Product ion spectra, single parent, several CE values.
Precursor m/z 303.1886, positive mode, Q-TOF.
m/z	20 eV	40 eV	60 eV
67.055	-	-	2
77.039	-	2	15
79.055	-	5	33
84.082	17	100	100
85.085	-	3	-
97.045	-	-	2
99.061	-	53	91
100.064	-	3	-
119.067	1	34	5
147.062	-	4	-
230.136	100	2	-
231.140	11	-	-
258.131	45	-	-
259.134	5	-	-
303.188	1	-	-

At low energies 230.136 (C12H18F2NO+) dominates the spectrum; 84.082 (C5H10N+) does so at high energies.
adduct	[M+H]+
fragments	258.131 C13H18F2NO2+; 230.136 C12H18F2NO+; 119.067 C6H9F2+; 99.061 C6H8F+; 84.082 C5H10N+
formula	C15H24F2N2O2
name	N-[1-(ethylcarbamoyl)cyclopentyl]-4,4-difluorocyclohexane-1-carboxamide
smiles	CCNC(=O)C1(NC(=O)C2CCC(F)(F)CC2)CCCC1
